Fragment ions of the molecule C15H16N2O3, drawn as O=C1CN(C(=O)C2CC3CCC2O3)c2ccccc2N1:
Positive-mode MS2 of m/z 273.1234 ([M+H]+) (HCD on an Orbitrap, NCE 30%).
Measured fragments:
n           mz          norm. int.  ion
1           255.113     25          C15H15N2O2+
2           227.118     14          C14H15N2O+
3           213.066     20          C12H9N2O2+
4           175.050     42          C9H7N2O2+
5           149.071     40          C8H9N2O+
6           147.055     92          C8H7N2O+
7           125.059     65          C7H9O2+
8           121.076     12          C7H9N2+
9           107.049     25          C7H7O+
10          97.064      90          C6H9O+
11          81.033      59          C5H5O+
12          79.054      100         C6H7+
13          67.054      12          C5H7+
